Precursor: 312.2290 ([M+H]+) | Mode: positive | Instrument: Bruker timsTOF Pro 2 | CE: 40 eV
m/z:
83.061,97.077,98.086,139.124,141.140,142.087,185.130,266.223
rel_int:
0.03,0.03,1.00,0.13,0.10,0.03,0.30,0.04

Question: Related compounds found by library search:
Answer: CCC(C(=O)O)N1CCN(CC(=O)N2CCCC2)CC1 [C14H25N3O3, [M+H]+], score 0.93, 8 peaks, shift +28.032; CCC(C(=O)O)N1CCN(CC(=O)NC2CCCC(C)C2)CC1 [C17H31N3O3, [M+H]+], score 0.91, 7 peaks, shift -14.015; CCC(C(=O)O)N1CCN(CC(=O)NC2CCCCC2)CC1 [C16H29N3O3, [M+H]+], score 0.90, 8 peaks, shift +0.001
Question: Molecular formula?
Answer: C16H29N3O3
Question: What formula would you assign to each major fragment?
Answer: 266.223 C15H28N3O+, 185.130 C9H17N2O2+, 141.140 C8H17N2+, 139.124 C8H15N2+, 98.086 C5H10N2+, 97.077 C5H9N2+, 83.061 C4H7N2+
Question: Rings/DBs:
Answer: 4
Question: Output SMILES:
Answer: CCC(C(=O)O)N1CCN(CC(=O)N2CCCCCC2)CC1
